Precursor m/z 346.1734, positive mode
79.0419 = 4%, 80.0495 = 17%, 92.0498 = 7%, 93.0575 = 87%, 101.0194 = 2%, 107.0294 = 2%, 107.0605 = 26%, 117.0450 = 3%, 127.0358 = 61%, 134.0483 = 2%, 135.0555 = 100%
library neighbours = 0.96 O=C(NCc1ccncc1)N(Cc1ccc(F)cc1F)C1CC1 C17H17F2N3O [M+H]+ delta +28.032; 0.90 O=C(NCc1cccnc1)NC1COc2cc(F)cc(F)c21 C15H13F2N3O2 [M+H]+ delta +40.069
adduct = [M+H]+
formula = C19H21F2N3O
fragments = 135.0555 C7H7N2O+, 127.0358 C7H5F2+, 93.0575 C6H7N+
smiles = O=C(NCc1ccncc1)N(Cc1cc(F)ccc1F)C1CCCC1
instrument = Bruker timsTOF Pro 2
collision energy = 60 eV
ccs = 185.7
